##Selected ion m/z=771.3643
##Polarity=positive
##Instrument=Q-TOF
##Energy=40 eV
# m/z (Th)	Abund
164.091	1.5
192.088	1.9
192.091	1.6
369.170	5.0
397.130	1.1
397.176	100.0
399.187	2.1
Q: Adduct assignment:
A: [2M+Na]+
Q: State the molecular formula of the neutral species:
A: C18H23FN6O2
Q: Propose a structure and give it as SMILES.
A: Cc1nnnn1C(Cc1ccc(F)cc1)C(=O)N1CCC(CC(N)=O)CC1
